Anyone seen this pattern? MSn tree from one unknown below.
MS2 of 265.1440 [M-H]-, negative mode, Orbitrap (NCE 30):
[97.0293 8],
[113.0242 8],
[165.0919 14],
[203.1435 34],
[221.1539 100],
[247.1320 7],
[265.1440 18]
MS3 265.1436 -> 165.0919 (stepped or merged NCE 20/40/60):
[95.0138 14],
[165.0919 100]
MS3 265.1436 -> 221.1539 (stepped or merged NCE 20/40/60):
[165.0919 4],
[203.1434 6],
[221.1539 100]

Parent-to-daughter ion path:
C15H21O4- -(C5H8O2)-> C10H13O2-
C15H21O4- -(CO2)-> C14H21O2-
formula: C15H22O4
smiles: CC1(C)CC2C(O)C3=C(CC(C)(O)C2C1)C(=O)OC3
name: 5,9-dihydroxy-5,7,7-trimethyl-4,5a,6,8,8a,9-hexahydro-1H-azuleno[5,6-c]furan-3-one
main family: Russulaceae
